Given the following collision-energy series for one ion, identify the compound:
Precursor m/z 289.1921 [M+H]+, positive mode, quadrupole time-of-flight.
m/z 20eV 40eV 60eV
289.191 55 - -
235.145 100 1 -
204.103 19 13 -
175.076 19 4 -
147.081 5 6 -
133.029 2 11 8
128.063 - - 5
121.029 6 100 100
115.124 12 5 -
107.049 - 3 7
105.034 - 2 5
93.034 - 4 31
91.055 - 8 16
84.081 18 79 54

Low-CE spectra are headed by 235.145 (C13H19N2O2+); high-CE spectra are headed by 121.029 (C7H5O2+).
FORMULA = C17H24N2O2
SMILES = N(C)C1CCCN(C(=O)c2ccccc2OCC2CC2)C1
